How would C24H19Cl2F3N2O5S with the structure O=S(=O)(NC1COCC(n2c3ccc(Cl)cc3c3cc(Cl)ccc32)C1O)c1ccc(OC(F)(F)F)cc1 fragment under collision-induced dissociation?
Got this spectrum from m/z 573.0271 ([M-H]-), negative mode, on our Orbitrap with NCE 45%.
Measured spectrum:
mz_values: [338.030,282.005,275.998,266.009,248.003,239.994,233.987,224.983,177.016,84.990]
intensity_values: [7,4,10,5,2,25,83,100,3,20]
